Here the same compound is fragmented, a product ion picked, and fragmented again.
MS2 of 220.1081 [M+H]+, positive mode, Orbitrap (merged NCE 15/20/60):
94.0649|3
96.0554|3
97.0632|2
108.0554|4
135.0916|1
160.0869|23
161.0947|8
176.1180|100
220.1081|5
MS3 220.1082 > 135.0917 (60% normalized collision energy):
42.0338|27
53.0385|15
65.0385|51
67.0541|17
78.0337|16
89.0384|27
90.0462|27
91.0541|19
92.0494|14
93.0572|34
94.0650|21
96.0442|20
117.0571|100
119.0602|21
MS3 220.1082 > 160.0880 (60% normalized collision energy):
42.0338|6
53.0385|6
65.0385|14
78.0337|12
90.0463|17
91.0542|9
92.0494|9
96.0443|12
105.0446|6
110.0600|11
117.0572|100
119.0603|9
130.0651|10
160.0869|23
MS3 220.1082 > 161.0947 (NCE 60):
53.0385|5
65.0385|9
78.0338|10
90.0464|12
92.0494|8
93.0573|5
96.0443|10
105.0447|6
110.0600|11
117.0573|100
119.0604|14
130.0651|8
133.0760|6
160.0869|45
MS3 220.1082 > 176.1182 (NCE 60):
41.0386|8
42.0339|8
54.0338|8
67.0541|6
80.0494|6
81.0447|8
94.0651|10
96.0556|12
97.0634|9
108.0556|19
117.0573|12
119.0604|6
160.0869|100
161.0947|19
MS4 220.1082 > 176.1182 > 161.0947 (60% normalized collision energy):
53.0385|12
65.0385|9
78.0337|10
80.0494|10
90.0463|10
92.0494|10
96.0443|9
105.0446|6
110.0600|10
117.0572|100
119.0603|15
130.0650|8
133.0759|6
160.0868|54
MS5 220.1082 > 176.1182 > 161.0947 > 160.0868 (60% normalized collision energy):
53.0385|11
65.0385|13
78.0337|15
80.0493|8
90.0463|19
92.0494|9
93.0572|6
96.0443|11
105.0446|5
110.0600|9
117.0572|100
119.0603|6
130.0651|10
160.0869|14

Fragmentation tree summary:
C11H14N3O2+ -(C2H3O2)-> C9H11N3+
C11H14N3O2+ -(CO2)-> C10H14N3+ -(CH3)-> C9H11N3+ -(H)-> C9H10N3+
FORMULA	C11H13N3O2
SMILES	Cc1cc(C(=O)O)c(C)n1-c1ccn(C)n1
